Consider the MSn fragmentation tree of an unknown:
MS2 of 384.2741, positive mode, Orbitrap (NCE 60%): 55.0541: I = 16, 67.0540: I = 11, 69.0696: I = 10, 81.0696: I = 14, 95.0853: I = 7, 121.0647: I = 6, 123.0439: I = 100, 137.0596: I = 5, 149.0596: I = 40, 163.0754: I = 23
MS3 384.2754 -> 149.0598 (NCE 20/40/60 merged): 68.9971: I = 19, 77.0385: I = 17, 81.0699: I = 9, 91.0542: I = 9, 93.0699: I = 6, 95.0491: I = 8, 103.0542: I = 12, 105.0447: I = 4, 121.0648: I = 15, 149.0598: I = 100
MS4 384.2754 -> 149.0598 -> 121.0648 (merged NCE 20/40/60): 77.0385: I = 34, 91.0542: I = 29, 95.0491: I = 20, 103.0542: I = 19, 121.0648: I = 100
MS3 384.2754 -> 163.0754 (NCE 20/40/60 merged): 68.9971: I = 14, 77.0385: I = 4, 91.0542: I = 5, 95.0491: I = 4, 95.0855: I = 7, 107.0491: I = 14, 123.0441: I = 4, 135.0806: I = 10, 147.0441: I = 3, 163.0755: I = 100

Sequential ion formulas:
C21H38NO5+ -(C12H29NO3)-> C9H9O2+ -(CO)-> C8H9O+
C21H38NO5+ -(C11H27NO3)-> C10H11O2+
Q: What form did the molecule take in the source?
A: [M+NH4]+
Q: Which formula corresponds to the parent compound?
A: C21H34O5
Q: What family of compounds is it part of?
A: Lipids and lipid-like molecules > Fatty Acyls > Fatty alcohols
Q: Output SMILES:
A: CC(=O)OC(CCCCCCCCCC(C)O)Cc1cc(O)cc(O)c1
